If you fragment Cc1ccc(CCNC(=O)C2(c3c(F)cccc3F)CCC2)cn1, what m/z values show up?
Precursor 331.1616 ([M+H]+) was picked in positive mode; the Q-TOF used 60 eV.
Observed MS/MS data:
mz,intensity
77.039,10
91.054,3
92.050,9
104.050,3
105.057,2
106.065,4
107.073,11
120.081,100
139.036,2
